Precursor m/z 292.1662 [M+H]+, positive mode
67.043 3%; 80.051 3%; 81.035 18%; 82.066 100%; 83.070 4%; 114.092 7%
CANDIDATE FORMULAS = C15H21N3O3 (+2.2 ppm), C9H22N7O2P (+5.7 ppm), C10H21F4N3O2 (+6.6 ppm); 14 CHNOPSFCl formulas within 10 ppm
FORMULA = C15H21N3O3
FRAGMENTS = 114.092 C6H12NO+, 82.066 C5H8N+, 81.035 C5H5O+, 80.051 C5H6N+
SMILES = COC1CC(C(=O)N(CCC#N)Cc2ccco2)N(C)C1
INSTRUMENT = Bruker timsTOF Pro 2
COLLISION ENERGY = 60 eV
CCS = 164.3
